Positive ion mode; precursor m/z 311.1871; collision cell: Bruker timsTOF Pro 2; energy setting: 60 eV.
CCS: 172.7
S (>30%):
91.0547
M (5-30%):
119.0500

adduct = [M+H]+
neutral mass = 310.1794
formula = C18H22N4O
precursor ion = C18H23N4O+
fragments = 119.0500 C8H7O+; 91.0547 C7H7+
name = 3-(5-cyclopropyl-1H-1,2,4-triazol-3-yl)-1-(2-methylbenzoyl)piperidine
smiles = Cc1ccccc1C(=O)N1CCCC(c2n[nH]c(C3CC3)n2)C1
